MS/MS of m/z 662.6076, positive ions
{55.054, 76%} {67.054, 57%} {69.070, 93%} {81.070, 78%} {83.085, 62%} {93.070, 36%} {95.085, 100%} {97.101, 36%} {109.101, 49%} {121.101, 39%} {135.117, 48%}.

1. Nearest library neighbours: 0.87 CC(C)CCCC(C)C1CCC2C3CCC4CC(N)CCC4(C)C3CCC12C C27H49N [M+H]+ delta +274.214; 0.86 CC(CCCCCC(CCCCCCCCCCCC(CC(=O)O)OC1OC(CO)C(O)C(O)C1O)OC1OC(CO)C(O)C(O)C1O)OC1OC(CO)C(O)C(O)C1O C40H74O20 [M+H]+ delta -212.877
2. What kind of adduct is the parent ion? [M]+
3. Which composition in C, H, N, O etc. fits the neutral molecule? C42H80NO4+
4. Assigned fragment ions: 95.085 C7H11+, 81.070 C6H9+, 69.070 C5H9+
5. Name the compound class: Fatty acid esters
6. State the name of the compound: 2,3-di(octadec-9-enoyloxy)propyl-trimethylazanium
7. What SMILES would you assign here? CCCCCCCCC=CCCCCCCCC(=O)OCC(C[N+](C)(C)C)OC(=O)CCCCCCCC=CCCCCCCCC
8. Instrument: Orbitrap ID-X
9. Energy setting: stepped or merged NCE 20/45/60
